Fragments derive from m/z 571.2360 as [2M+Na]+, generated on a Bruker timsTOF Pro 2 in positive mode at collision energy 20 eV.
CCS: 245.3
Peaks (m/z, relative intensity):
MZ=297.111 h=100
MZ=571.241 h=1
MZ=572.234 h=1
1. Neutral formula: C14H15FN4O
